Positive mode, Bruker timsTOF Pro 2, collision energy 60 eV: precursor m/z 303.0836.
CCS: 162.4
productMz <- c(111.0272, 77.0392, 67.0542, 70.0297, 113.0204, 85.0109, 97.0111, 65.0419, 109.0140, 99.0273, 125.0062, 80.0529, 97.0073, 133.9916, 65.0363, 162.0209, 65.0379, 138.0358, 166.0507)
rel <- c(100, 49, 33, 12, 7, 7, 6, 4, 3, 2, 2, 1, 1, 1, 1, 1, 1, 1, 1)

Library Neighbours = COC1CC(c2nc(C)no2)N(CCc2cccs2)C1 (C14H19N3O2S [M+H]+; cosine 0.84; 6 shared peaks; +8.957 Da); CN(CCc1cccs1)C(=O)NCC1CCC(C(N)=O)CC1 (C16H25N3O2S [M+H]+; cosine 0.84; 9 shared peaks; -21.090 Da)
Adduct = [M+H]+
Neutral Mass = 302.0759
Formula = C12H18N2O3S2
Fragments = 111.0272 C6H7S+, 97.0111 C5H5S+, 85.0109 C4H5S+, 70.0297 C3H4NO+
Smiles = CN(CCc1cccs1)C(=O)N1CCS(=O)(=O)CC1
Name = N-methyl-1,1-dioxo-N-[2-(thiophen-2-yl)ethyl]-1lambda6-thiomorpholine-4-carboxamide
